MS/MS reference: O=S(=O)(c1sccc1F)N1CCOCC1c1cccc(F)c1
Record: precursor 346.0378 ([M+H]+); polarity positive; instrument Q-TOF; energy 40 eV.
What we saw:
209.0231 (4) / 207.9902 (5) / 181.0903 (11) / 166.9446 (9) / 164.9482 (95) / 150.0721 (100) / 149.0635 (6) / 148.0567 (11) / 147.0603 (5) / 138.0719 (7) / 136.0555 (7) / 135.0607 (6) / 135.0480 (11) / 133.0455 (6) / 123.0616 (5) / 116.9811 (27) / 109.0455 (14) / 103.0549 (8) / 100.9862 (11) / 88.9854 (7)
CCS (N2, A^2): 167.1
